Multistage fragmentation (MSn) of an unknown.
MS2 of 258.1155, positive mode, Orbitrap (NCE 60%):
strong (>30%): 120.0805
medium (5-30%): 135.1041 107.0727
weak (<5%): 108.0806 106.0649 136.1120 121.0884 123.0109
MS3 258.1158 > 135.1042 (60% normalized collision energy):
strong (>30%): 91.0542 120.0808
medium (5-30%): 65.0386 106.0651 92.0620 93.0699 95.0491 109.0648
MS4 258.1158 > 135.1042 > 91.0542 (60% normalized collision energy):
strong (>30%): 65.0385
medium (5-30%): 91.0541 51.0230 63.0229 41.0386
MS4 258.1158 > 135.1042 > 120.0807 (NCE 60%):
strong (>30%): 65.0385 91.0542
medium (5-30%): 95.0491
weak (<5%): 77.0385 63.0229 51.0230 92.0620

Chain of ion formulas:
C12H20NO3S+ -(C3H7O3S)-> C9H13N+ -(C2H6N)-> C7H7+
C12H20NO3S+ -(C3H7O3S)-> C9H13N+ -(CH3)-> C8H10N+
{"adduct": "[M+H]+", "formula": "C12H19NO3S", "class": "Toluenes", "smiles": "CCN(CCCS(=O)(=O)O)c1cccc(C)c1"}
